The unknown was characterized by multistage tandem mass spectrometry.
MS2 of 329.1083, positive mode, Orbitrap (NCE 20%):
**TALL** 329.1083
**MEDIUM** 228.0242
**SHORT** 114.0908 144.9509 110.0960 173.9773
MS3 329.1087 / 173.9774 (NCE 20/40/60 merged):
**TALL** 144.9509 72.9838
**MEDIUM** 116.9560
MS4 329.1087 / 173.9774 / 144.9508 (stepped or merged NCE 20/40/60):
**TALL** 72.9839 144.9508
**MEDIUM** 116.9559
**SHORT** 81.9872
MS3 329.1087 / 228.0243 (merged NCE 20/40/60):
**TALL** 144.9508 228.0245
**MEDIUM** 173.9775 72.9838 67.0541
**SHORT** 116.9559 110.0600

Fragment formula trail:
C15H22ClN2O2S+, minus C9H17NO gives C6H5ClNOS+, minus CH3N gives C5H2ClOS+
C15H22ClN2O2S+, minus C5H11NO gives C10H11ClNOS+
ADDUCT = [M+H]+
FORMULA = C15H21ClN2O2S
SMILES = COC1CCN(C2CCN(C(=O)c3ccc(Cl)s3)CC2)C1
